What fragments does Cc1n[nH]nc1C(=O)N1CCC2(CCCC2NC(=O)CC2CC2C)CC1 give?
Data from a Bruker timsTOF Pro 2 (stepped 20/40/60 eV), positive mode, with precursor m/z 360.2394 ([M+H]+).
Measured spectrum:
79.054	26
84.044	45
91.054	17
93.070	20
107.086	16
108.082	13
110.035	28
121.102	18
136.113	100
138.128	36
164.107	31
179.118	28
195.113	15
219.150	18
233.202	26
237.160	27
247.155	22
249.196	62
264.182	18
360.240	92
